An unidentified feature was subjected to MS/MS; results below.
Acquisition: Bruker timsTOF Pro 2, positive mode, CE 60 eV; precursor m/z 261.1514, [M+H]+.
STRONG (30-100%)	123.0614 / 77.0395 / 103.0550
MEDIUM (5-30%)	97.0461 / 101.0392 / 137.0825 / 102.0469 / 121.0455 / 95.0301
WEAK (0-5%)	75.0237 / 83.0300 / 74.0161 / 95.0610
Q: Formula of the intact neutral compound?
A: C14H17FN4
Q: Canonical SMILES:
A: Cc1ccc(F)c(CNc2nnc3n2CCCC3)c1
